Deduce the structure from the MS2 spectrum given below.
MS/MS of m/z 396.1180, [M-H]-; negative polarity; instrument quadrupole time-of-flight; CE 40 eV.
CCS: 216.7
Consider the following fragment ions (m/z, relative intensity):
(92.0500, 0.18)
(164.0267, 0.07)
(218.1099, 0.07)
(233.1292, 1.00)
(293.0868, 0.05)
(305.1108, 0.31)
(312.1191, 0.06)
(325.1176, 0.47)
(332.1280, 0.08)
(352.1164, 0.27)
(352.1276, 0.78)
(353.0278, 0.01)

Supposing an [M-H]- ion, M works out to 396.1180 + 1.0073 = 397.1253 Da.
Candidates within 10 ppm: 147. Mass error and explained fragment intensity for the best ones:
C9H20F4N7O4P +0.6 ppm, 98%
C18H18F3N3O4 +0.8 ppm, 97%
C16H15N9O4 +1.5 ppm, 97%
C14H23ClF2N5O2P +1.7 ppm, 100%
C12H22F2N7O2PS -2.2 ppm, 100%
Although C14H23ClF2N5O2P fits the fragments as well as C18H18F3N3O4 does, the formula is C18H18F3N3O4 (+0.8 ppm, RDBE 10).
Annotated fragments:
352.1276 C17H17F3N3O2-, loss of carbon dioxide (CO2)
92.0500 C6H6N-, loss of C12H11F3N2O4
With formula C18H18F3N3O4, the structure that explains the spectrum is c1(C(=O)O)cnn(-c2ccc(C(=O)NC(COC)C3CC3)cc2)c1C(F)(F)F.
